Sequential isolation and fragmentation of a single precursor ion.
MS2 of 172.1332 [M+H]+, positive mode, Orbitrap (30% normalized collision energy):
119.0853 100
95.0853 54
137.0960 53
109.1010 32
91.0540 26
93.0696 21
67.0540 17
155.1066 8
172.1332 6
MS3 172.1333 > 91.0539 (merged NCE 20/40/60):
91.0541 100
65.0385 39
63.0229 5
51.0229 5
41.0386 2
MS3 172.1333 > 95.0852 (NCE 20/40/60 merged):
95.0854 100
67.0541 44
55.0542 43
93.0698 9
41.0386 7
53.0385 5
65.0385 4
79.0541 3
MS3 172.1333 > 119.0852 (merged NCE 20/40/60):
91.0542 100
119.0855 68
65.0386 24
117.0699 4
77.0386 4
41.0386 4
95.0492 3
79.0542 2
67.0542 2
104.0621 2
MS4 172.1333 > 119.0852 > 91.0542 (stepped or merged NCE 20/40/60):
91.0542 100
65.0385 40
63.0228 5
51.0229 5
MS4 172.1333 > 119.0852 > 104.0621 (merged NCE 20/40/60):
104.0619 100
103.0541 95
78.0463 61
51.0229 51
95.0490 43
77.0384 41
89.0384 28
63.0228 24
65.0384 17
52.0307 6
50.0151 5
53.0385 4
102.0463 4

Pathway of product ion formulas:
C9H18NO2+ -(C2H11NO2)-> C7H7+
C9H18NO2+ -(C2H7NO2)-> C7H11+
C9H18NO2+ -(H7NO2)-> C9H11+ -(C2H4)-> C7H7+
C9H18NO2+ -(H7NO2)-> C9H11+ -(CH3)-> C8H8+
FORMULA: C9H17NO2
SMILES: NC1CCCCC1CCC(=O)O
NAME: 3-(2-aminocyclohexyl)propanoic acid
